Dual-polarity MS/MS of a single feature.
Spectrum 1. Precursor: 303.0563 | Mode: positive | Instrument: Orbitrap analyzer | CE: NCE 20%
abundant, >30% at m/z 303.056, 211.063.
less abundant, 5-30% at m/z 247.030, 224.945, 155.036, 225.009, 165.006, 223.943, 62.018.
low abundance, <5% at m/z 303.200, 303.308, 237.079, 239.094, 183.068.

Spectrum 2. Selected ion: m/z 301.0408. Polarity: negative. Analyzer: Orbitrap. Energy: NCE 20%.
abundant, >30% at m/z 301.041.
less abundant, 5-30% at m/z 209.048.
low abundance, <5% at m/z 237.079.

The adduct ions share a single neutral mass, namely 302.0490 from 303.0563 as [M+H]+, 302.0481 from 301.0408 as [M-H]-.
FORMULA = C12H15ClN2O3S
FRAGMENTS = from the [M-H]- precursor, 237.079 C12H14ClN2O-; 209.048 C10H10ClN2O-
SMILES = CCC(=O)Nc1ccc(Cl)c(N2CCCS2(=O)=O)c1
